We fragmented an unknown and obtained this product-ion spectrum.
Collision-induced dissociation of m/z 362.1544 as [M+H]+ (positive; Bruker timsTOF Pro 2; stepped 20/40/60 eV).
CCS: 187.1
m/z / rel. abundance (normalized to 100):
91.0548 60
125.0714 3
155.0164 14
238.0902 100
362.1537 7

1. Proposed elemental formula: C18H23N3O3S
2. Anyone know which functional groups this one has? sulfonamide, benzene ring, piperidine
3. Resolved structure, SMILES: C1CCC1c1nnc(C2CCCCN2S(=O)(=O)c2cccc(C)c2)o1
4. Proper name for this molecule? 2-(5-cyclobutyl-1,3,4-oxadiazol-2-yl)-1-(3-methylbenzenesulfonyl)piperidine
